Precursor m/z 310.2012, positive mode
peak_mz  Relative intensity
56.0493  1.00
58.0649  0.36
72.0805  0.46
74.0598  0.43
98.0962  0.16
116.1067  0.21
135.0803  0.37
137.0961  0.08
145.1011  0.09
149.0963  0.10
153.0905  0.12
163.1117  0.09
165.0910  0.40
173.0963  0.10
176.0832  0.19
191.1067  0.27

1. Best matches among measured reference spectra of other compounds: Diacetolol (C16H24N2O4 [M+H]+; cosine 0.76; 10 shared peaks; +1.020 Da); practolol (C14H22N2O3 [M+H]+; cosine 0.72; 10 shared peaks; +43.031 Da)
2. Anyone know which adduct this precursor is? [M+H]+
3. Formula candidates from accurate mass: C17H27NO4 (-0.3 ppm), C15H29F2NOS (+0.4 ppm), C12H28ClN5O2 (+2.5 ppm), C11H28N5O3P (+3.1 ppm), C18H23N5 (-4.6 ppm); 9 CHNOPSFCl formulas within 5 ppm
4. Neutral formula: C17H27NO4
5. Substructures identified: ester, alcohol, secondary amine, benzene ring
6. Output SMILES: CC(=O)Oc1c(C)cc(OCC(O)CNC(C)C)c(C)c1C
7. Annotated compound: Metipranolol
8. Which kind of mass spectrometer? Orbitrap ID-X
9. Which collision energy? 60% (normalized)
